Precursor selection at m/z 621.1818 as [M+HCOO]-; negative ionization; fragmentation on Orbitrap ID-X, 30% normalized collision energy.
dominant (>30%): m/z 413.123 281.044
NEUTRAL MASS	576.1843
PRECURSOR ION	C29H33O15-
FRAGMENTS	413.123 C22H21O8-; 281.044 C16H9O5-
FORMULA	C28H32O13
RDBE	13
CLASS	Lignans, neolignans and related compounds > Lignan glycosides
NP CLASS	Shikimates and Phenylpropanoids > Lignans
GROUPS	lactone; alcohol; methoxy; glycoside; benzene ring
NAME	(-)-beta-Peltatin-5-o-beta-D-glucopyranoside
SMILES	COc1cc(C2c3cc4c(c(OC5OC(CO)C(O)C(O)C5O)c3CC3COC(=O)C32)OCO4)cc(OC)c1OC
